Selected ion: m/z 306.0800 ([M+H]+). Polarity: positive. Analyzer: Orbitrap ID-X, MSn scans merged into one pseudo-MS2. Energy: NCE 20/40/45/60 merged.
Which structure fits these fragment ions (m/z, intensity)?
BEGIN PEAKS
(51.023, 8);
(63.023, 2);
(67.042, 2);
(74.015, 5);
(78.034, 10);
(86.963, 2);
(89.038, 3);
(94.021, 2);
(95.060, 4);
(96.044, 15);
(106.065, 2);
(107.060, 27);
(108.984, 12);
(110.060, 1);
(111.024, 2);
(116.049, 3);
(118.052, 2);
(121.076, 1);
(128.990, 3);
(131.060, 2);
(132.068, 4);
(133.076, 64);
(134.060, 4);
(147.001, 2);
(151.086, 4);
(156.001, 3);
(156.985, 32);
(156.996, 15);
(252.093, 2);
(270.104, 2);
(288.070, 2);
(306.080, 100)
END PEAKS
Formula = C15H13ClFN3O
Rdbe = 10
Groups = amide; benzene ring; pyridine; aryl fluoride; aryl chloride
Smiles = O=C(NC1CN(c2ccccn2)C1)c1ccc(F)cc1Cl
